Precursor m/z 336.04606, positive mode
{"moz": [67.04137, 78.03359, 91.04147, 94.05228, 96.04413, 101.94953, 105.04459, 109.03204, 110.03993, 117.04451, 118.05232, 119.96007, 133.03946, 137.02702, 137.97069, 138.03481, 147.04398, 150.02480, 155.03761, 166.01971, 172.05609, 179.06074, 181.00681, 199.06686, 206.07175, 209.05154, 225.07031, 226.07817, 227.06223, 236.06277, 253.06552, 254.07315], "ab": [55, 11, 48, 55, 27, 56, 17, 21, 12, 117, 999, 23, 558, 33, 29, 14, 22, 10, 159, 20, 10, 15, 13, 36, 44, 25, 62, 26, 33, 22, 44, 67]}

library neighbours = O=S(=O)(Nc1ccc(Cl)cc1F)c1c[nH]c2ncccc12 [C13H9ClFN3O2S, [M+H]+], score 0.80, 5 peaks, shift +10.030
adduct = [M+H]+
neutral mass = 335.0376
formula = C14H10FN3O4S
fragments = 118.05232 C7H6N2+, 117.04451 C7H5N2+, 91.04147 C6H5N+
groups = carboxylic acid, aniline nitrogen, sulfonamide, benzene ring, pyridine, aryl fluoride
smiles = O=C(O)c1cc(F)ccc1NS(=O)(=O)c1c[nH]c2ncccc12
instrument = Orbitrap ID-X
collision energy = 60% (normalized)
